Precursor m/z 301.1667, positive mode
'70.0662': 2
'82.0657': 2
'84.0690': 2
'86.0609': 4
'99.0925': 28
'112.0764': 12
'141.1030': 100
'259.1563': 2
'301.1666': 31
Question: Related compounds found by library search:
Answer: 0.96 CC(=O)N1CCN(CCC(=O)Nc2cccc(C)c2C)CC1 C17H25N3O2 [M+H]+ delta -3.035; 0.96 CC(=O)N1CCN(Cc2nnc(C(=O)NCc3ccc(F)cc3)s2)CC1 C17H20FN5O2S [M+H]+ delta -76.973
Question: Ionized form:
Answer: [M+H]+
Question: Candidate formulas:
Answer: C16H20N4O2 (+2.7 ppm), C14H25N2O3P (-2.9 ppm), C8H24N6O4S (+4.8 ppm), C13H26F2O3S (+7.8 ppm); 25 CHNOPSFCl formulas within 10 ppm
Question: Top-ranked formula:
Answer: C16H20N4O2
Question: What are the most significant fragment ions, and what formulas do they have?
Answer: 141.1030 C7H13N2O+; 112.0764 C6H10NO+; 99.0925 C5H11N2+
Question: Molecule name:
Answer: 3-(4-acetylpiperazin-1-yl)-N-(2-cyanophenyl)propanamide
Question: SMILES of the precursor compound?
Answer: CC(=O)N1CCN(CCC(=O)Nc2ccccc2C#N)CC1
Question: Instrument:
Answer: Bruker timsTOF Pro 2
Question: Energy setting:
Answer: stepped 20/40/60 eV
Question: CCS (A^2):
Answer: 169.7
